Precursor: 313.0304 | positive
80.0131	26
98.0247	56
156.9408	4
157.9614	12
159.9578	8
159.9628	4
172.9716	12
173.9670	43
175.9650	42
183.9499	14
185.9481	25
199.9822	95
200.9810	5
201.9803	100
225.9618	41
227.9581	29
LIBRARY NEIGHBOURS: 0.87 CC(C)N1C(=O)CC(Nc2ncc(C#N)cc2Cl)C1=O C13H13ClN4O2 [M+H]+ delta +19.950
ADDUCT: [M+H]+
FORMULA: C11H13BrN4O2
PRECURSOR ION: C11H14BrN4O2+
RDBE: 7
SMILES: n1cc(Br)cnc1NC1CC(=O)N(C(C)C)C1=O
INSTRUMENT: Bruker timsTOF Pro 2
COLLISION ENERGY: 40 eV
CCS: 161.7
